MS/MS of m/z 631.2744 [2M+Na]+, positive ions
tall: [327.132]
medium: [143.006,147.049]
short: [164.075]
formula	C16H20N2O4
fragments	327.132 C16H20N2NaO4+
smiles	COc1cccc(C2(C(=O)N3CCOC(C(N)=O)C3)CC2)c1
instrument	Bruker timsTOF Pro 2
collision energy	60 eV
ccs	238.8
